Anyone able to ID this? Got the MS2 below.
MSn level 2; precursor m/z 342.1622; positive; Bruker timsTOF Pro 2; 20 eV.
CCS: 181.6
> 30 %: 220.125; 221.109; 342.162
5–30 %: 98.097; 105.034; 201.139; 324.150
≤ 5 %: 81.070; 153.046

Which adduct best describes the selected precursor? [M+H]+
What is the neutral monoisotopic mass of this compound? 341.1540
MolecularFormula: C19H20FN3O2
RDB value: 11
Substructures: amide; benzene ring; pyridine; piperidine; aryl fluoride
Output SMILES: O=C(NCC1CCCCN1C(=O)c1ccncc1F)c1ccccc1
